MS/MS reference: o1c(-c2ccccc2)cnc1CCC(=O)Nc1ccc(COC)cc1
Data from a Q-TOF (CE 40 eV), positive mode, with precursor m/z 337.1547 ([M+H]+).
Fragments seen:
103.055; 0.59
117.070; 0.06
158.061; 1.00
172.076; 0.06
174.092; 0.06
200.072; 0.18
